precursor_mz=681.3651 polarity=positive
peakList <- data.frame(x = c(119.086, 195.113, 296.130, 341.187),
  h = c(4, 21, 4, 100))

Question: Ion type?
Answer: [2M+H]+
Question: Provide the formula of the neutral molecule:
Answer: C20H24N2O3
Question: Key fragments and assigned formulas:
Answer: 341.187 C20H25N2O3+, 296.130 C18H18NO3+, 195.113 C10H15N2O2+
Question: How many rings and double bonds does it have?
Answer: 10
Question: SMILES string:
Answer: COc1cc(C(=O)N(C)C)ccc1NC(=O)C(C)(C)c1ccccc1
Question: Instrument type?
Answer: Bruker timsTOF Pro 2
Question: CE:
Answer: 40 eV
Question: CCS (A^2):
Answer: 257.8
